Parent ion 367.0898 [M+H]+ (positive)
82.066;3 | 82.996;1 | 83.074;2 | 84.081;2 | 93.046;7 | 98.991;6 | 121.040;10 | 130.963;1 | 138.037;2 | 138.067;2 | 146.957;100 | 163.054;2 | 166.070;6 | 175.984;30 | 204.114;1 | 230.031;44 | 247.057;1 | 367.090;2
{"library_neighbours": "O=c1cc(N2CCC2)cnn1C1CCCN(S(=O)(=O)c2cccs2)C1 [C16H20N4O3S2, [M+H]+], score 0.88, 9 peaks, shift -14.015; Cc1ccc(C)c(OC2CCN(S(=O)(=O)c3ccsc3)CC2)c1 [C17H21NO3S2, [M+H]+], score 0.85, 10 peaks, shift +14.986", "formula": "C15H18N4O3S2", "fragments": "230.031 C9H12NO2S2+; 175.984 C5H6NO2S2+; 146.957 C4H3O2S2+; 121.040 C6H5N2O+; 93.046 C5H5N2+", "smiles": "O=C(Cc1cncnc1)NC1CCCN(S(=O)(=O)c2cccs2)C1", "instrument": "Bruker timsTOF Pro 2", "collision_energy": "40 eV", "ccs": "177.8"}
